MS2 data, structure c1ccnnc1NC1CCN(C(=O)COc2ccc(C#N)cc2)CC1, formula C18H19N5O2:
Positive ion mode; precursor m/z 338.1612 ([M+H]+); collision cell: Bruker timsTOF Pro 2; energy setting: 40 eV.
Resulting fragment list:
>30%: [132.0449,96.0564]
5-30%: [84.0821,97.0891,104.0502,134.0715,215.1184,102.0347,82.0659,83.0738,135.0798,108.0564,125.0844,96.0820,148.0870,338.1604]
<5%: [130.0408,68.0495,161.0947,160.0867]
CCS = 175.2
